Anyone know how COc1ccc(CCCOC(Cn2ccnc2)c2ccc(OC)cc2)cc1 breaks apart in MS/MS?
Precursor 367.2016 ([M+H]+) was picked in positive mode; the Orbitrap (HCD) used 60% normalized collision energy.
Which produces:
mass;INTENSITY;Ion
149.096;3;C10H13O+
135.080;6;C9H11O+
121.065;100;C8H9O+
109.065;3;C7H9O+
105.070;2;C8H9+
93.070;2;C7H9+
91.054;8;C7H7+
69.044;9;C3H5N2+
